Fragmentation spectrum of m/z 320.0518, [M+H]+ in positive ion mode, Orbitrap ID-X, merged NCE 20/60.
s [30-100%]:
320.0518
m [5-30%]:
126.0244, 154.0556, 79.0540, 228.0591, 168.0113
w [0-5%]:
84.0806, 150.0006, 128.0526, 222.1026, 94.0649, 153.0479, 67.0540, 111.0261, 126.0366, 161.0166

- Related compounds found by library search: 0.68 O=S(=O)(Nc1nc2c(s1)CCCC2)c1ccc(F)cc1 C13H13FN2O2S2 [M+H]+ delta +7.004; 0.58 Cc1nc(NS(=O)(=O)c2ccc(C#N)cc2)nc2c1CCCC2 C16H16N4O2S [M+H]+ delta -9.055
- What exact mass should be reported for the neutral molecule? 319.0449
- Which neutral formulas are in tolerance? C14H13N3O2S2 (-1.2 ppm), C13H9N3O7 (+1.5 ppm), C8H10ClF4N5O2 (-4.4 ppm); 39 CHNOPSFCl formulas within 5 ppm
- Assigned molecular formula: C14H13N3O2S2
- Product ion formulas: 154.0556 C7H10N2S+; 126.0244 C5H6N2S+; 79.0540 C6H7+
- Identify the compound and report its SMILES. n1c(NC2=NS(=O)(=O)c3ccccc32)sc2c1CCCC2
